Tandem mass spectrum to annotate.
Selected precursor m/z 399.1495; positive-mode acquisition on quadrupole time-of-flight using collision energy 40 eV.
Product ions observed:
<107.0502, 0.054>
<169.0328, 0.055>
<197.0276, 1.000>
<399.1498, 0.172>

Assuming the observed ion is [M+H]+, M is 399.1495 - 1.0073 = 398.1422 Da.
145 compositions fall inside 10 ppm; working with C20H22N4O3S (+2.4 ppm; RDBE 12).
Annotated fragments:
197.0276 C9H9O3S+, loss of C11H14N4
169.0328 C8H9O2S+, loss of C12H14N4O
With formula C20H22N4O3S, the structure that explains the spectrum is Cc1ccc(S(C)(=O)=O)cc1C(=O)N1CCC(c2nnc3ccccn23)CC1.
